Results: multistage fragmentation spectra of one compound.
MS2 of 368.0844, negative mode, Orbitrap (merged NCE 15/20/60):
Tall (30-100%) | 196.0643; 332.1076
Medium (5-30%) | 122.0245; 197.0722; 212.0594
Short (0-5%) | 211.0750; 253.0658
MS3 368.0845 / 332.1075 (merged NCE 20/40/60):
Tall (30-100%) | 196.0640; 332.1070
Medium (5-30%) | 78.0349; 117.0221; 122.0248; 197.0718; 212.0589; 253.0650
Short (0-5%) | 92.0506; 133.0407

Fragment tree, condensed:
C16H19ClN3O3S-, minus ClH gives C16H18N3O3S-
- Precursor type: [M+Cl]-
- Deduce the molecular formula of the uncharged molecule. C16H19N3O3S
- SMILES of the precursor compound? CC(C)(C)NS(=O)(=O)c1ccc(NC(=O)c2ccncc2)cc1
